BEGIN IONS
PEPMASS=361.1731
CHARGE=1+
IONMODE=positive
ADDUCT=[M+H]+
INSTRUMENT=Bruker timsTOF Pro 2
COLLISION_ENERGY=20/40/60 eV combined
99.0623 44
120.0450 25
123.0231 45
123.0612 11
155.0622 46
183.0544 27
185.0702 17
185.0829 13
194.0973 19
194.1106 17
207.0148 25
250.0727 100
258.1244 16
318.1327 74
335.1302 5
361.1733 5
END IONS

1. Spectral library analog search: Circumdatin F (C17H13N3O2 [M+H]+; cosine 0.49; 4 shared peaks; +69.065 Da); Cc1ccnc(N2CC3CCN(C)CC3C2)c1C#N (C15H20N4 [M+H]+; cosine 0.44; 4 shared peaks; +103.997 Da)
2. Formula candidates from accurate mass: C15H25F5N2S (-0.1 ppm), C12H24ClF3N6O (+1.7 ppm), C20H22F2N2O2 (+2.5 ppm), C26H20N2 (+8.8 ppm), C12H30ClN4O4P (-9.7 ppm); 70 CHNOPSFCl formulas within 10 ppm
3. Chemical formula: C20H22F2N2O2
4. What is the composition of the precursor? C20H23F2N2O2+
5. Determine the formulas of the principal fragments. 194.0973 C11H13FNO+; 185.0829 C12H11NO+
6. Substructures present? amide, benzene ring, aryl fluoride
7. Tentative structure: CC(C)C(NC(=O)c1ccc(F)cc1)C(=O)NCCc1ccc(F)cc1
